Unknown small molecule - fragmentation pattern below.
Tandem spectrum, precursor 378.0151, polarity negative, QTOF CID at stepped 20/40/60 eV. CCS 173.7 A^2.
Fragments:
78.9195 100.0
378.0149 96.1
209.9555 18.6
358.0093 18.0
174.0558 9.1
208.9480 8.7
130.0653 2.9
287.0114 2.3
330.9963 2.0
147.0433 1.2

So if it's [M-H]-, the molecule itself is 378.0151 + 1.0073 = 379.0224 Da.
Allowing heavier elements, C17H15BrFNO3 fits at +1.2 ppm (RDBE 10).
Formulas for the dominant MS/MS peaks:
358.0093 C17H13BrNO3-, loss of hydrogen fluoride (FH)
209.9555 C8H5BrNO-, loss of C9H9FO2
208.9480 C8H4BrNO-, loss of C9H10FO2
174.0558 C10H8NO2-, loss of C7H6BrFO
78.9195 Br-, loss of C17H14FNO3; bromide
The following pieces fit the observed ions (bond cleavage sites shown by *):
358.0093 *c1ccc(Br)cc1CNC(=O)CCc1ccc(C(=O)O)cc1
209.9555 *C(=O)NCc1cc(Br)ccc1*
208.9480 *C(=O)NCc1cc(Br)ccc1*
174.0558 *NC(=O)CCc1ccc(C(*)=O)cc1
These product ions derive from O=C(CCc1ccc(C(=O)O)cc1)NCc1cc(Br)ccc1F, molecular formula C17H15BrFNO3.
